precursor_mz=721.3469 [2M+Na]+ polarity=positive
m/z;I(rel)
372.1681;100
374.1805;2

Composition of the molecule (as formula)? C21H23N3O2. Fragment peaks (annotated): 372.1681 C21H23N3NaO2+. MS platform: Bruker timsTOF Pro 2. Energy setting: 60 eV. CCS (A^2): 267.4.
